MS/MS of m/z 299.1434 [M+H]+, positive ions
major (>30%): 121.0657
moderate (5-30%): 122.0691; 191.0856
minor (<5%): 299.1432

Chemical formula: C14H22N2O3S
Composition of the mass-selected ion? C14H23N2O3S+
Which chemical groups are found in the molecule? methoxy; sulfonamide; benzene ring; piperidine
Proposed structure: COc1ccc(CNS(=O)(=O)N2CCCC(C)C2)cc1
Instrument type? Bruker timsTOF Pro 2
CE: 20 eV
Collision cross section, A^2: 159.4
